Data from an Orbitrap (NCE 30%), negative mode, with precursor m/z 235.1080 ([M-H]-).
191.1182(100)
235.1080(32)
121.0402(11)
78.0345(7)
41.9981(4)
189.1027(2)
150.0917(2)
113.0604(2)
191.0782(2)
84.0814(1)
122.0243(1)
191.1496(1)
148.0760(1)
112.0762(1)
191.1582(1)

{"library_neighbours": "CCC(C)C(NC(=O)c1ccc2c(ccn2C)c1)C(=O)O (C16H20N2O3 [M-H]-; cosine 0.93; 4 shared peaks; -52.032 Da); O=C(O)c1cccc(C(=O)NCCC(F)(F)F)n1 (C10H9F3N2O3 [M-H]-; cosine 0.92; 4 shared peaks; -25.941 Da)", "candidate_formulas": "C7H17ClN6O (+0.2 ppm), C6H17N6O2P (+0.9 ppm), C10H18F2N2S (-2.5 ppm), C12H16N2O3 (-3.5 ppm), C12H19ClF2 (+4.0 ppm)", "formula": "C12H16N2O3", "fragments": "191.1182 C11H15N2O-, 121.0402 C6H5N2O-, 78.0345 C5H4N-, 41.9981 CNO-", "rdbe": "6", "smiles": "C(C)(C)C(C)(NC(=O)c1cccnc1)C(=O)O"}
